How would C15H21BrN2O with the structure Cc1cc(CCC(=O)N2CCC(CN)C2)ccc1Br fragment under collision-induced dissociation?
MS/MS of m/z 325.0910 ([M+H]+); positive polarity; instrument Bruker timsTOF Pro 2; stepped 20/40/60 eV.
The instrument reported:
325.092 100 C15H22BrN2O+
196.997 10 C9H10Br+
182.982 29 C8H8Br+
118.078 8 C9H10+
117.071 5 C9H9+
104.063 4 C8H8+
101.108 29 C5H13N2+
84.082 20 C5H10N+
Ion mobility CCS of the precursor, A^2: 161.9
